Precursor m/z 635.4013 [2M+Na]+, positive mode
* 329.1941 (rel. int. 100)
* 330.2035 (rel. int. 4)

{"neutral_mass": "306.2056", "formula": "C16H26N4O2", "fragments": "329.1941 C16H26N4NaO2+", "instrument": "Bruker timsTOF Pro 2", "collision_energy": "20 eV", "ccs": "255.8"}
